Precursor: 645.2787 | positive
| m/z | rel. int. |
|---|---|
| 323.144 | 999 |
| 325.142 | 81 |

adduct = [2M+H]+
formula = C16H22N2O3S
instrument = Bruker timsTOF Pro 2
collision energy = 20 eV
ccs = 241.2
